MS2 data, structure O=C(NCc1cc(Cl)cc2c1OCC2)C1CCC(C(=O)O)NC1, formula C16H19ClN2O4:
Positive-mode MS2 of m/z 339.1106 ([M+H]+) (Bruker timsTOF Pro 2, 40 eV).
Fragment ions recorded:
(82.066 6)
(98.060 10)
(103.055 4)
(110.060 4)
(128.071 10)
(139.031 18)
(146.072 3)
(167.026 100)
Ion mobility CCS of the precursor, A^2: 182.8
